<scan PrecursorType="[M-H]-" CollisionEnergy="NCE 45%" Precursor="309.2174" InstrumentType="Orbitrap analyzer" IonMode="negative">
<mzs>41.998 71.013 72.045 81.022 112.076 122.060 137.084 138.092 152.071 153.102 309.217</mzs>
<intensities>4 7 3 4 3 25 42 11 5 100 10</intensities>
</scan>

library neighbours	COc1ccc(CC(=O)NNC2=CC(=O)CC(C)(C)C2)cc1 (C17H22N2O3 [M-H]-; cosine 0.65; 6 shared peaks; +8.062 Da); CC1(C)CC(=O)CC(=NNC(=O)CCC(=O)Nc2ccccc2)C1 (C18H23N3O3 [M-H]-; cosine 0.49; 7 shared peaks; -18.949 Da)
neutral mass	310.2256
formula	C17H30N2O3
diagnostic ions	41.998 = cyanate
rdbe	4
smiles	CCCCCC(O)CCC(=O)NNC1=CC(=O)CC(C)(C)C1
